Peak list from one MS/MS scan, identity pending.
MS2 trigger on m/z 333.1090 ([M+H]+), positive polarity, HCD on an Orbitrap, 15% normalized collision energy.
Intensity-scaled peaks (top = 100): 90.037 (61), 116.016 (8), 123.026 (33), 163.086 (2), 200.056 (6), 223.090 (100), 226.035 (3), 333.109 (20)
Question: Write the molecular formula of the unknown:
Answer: C17H20N2OS2
Question: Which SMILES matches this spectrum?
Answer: Cc1ccccc1NC(=O)N1CCSC(c2cccs2)CC1
